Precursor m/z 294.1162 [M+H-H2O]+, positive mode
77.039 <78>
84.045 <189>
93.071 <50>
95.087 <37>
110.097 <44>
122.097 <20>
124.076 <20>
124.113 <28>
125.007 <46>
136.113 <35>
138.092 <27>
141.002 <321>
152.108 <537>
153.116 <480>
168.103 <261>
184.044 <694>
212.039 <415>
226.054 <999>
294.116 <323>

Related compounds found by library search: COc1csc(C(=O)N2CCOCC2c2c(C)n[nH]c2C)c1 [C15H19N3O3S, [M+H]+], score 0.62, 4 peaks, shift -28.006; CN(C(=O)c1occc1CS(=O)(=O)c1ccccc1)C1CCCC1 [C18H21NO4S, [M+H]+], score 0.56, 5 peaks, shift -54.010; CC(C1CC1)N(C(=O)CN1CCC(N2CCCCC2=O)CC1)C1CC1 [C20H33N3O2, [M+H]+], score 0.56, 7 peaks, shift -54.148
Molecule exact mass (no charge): 311.1191
Candidate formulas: C15H21NO4S (+1.2 ppm), C17H23Cl2N (-4.1 ppm), C14H24Cl2FNO (-7.7 ppm), C15H18FNO5 (+8.3 ppm); 36 CHNOPSFCl formulas within 10 ppm
Anyone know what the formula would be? C15H21NO4S
Q: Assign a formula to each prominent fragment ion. 226.054 C10H12NO3S+; 212.039 C9H10NO3S+; 184.044 C8H10NO2S+; 153.116 C9H15NO+; 152.108 C9H14NO+
Compute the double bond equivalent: 6
Which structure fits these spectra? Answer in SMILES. O=S(=O)(c1ccccc1)N1CCOCC1C1CCCC1O
Which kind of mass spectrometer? Bruker timsTOF Pro 2
Which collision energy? 20 eV
CCS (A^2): 162.1
